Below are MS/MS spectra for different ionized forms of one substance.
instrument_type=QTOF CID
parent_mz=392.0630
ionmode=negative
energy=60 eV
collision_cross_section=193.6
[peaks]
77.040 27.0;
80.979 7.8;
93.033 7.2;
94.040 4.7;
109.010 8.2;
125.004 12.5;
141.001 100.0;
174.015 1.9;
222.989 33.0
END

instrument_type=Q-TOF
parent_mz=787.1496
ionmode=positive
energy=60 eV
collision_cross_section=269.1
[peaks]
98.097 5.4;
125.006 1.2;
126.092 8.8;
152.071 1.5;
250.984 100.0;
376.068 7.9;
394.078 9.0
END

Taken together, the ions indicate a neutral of 393.0703 from 392.0630 as [M-H]-; 393.0712 from 787.1496 as [2M+H]+.
Formula: C18H19NO5S2
Fragments: from the [2M+H]+ precursor, 394.078 C18H20NO5S2+, 376.068 C18H18NO4S2+, 250.984 C11H7O3S2+, 126.092 C7H12NO+, 98.097 C6H12N+
Smiles: CC1C(C(=O)O)CCCN1C(=O)c1ccc(S(=O)(=O)c2ccccc2)s1
